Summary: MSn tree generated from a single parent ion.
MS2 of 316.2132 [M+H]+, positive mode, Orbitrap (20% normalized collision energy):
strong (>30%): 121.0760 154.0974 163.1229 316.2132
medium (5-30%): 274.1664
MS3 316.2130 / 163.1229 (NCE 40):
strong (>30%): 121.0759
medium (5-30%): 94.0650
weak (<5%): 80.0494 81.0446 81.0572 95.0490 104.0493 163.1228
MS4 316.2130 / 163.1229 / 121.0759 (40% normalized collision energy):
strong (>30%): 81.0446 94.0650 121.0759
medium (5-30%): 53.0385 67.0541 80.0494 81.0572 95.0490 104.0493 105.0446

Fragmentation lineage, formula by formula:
C17H26N5O+, minus C7H11N3O gives C10H15N2+, minus C3H6 gives C7H9N2+
formula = C17H25N5O
smiles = Cc1n[nH]c(C)c1CC(=O)NC1CCCc2cnn(C(C)C)c21
